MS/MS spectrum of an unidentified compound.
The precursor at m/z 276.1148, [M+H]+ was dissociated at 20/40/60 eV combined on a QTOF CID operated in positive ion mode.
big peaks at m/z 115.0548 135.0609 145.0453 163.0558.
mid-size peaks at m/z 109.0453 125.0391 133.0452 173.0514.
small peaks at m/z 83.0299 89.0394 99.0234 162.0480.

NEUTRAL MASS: 275.1070
PRECURSOR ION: C14H15FN3O2+
FRAGMENTS: 163.0558 C10H8FO+, 145.0453 C10H6F+, 135.0609 C9H8F+
DIAGNOSTIC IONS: 109.0453 = fluorobenzyl
FORMULA: C14H14FN3O2
RDBE: 9
GROUPS: amide, benzene ring, aryl fluoride
SMILES: Cc1noc(CNC(=O)C2CC2c2cccc(F)c2)n1
